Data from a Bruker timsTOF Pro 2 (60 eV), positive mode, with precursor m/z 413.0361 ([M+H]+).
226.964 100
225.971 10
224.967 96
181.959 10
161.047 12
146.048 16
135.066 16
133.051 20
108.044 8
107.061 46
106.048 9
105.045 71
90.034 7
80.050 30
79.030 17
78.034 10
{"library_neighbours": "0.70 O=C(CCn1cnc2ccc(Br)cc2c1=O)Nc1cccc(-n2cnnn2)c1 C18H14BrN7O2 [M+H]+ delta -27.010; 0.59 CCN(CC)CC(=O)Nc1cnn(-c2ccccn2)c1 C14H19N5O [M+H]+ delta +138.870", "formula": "C17H13BrN6O2", "name": "N-(1H-1,2,3-benzotriazol-5-yl)-3-(6-bromo-4-oxo-3,4-dihydroquinazolin-3-yl)propanamide", "smiles": "O=C(CCn1cnc2ccc(Br)cc2c1=O)Nc1ccc2[nH]nnc2c1"}
